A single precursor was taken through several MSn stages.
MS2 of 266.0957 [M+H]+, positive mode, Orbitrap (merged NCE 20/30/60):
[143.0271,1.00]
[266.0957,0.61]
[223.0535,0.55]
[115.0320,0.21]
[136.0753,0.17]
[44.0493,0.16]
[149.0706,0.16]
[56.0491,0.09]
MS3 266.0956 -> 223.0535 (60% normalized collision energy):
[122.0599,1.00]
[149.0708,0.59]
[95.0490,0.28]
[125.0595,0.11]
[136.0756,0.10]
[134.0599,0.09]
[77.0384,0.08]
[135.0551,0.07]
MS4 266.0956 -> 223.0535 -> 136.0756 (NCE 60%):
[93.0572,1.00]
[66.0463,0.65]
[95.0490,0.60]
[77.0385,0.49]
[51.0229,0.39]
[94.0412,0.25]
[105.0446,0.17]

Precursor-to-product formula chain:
C12H16N3O2S+ -(C2H5N)-> C10H11N2O2S+ -(C2HNOS)-> C8H10NO+
Q: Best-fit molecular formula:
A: C12H15N3O2S
Q: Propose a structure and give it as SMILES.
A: COc1ccc(NC(=O)CSC2=NCCN2)cc1
Q: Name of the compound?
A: 2-(4,5-dihydro-1H-imidazol-2-ylsulfanyl)-N-(4-methoxyphenyl)acetamide
